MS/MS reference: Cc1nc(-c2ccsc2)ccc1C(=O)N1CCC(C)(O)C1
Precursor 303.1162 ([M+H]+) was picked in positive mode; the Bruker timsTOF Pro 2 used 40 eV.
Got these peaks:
strong (>30%): 174.0376 [C10H8NS+] 202.0328 [C11H8NOS+]
medium (5-30%): 147.0273 173.0302 [C10H7NS+] 204.0484 [C11H10NOS+] 303.1167 [C16H19N2O2S+]
weak (<5%): 130.0660 176.0537 [C10H10NS+]
CCS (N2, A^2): 174.9
